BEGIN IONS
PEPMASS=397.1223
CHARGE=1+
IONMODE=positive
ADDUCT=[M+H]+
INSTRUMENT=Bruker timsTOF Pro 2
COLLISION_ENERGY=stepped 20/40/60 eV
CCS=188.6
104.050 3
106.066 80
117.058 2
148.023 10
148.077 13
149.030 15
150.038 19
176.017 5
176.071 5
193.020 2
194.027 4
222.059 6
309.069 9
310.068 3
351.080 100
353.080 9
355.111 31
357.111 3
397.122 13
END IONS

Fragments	355.111 C19H19N2O3S+; 351.080 C19H15N2O3S+; 106.066 C7H8N+
Neutral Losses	C2H2O (ketene) to 355.111; C2H6O (ethanol) to 351.080
Formula	C21H20N2O4S
Groups	ester; amide; benzene ring; thiophene
Smiles	CCOC(=O)c1cc2cc(NC(=O)Cc3ccc(NC(C)=O)cc3)ccc2s1
